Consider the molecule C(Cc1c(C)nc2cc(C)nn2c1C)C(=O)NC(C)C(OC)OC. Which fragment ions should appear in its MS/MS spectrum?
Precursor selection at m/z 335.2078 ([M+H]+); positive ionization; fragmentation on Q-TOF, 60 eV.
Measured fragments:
174.1035 1.00
133.0771 0.20
188.1187 0.13
106.0661 0.12
147.0928 0.11
159.0794 0.09
122.0720 0.07
92.0505 0.06
94.0663 0.05
131.0692 0.05
160.0869 0.05
81.0459 0.05
CCS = 177.9
